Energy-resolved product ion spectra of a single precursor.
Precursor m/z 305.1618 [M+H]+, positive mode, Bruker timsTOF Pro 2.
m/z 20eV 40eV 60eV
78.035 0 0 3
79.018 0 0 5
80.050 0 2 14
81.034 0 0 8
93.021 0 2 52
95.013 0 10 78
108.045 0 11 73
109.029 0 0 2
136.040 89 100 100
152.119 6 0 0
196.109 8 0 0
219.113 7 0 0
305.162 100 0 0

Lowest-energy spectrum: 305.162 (C15H21N4O3+) on top. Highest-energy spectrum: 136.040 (C7H6NO2+) on top.
FRAGMENTS: 136.040 C7H6NO2+, 108.045 C6H6NO+, 80.050 C5H6N+
FORMULA: C15H20N4O3
NAME: 1-[1-(6-methoxypyridine-3-carbonyl)piperidin-3-yl]imidazolidin-2-one
SMILES: COc1ccc(C(=O)N2CCCC(N3CCNC3=O)C2)cn1
